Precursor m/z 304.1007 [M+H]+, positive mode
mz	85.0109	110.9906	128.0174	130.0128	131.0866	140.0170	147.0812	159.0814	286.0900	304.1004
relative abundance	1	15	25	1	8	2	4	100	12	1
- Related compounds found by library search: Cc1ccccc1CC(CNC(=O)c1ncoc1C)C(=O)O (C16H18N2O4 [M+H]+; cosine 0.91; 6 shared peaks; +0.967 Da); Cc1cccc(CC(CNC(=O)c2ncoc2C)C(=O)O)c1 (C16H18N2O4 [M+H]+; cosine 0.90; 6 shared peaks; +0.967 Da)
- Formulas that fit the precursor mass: C16H17NO3S (+1.7 ppm), C17H10FN5 (+4.6 ppm), C9H14FN7O2S (+6.8 ppm), C9H22NO6PS (+9.5 ppm); 45 CHNOPSFCl formulas within 10 ppm
- what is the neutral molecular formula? C16H17NO3S
- Translate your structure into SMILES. c1(CC(CNC(=O)c2ccsc2)C(=O)O)ccccc1C
- Instrument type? Bruker timsTOF Pro 2
- CE: 20 eV
- Collision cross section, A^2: 165.0
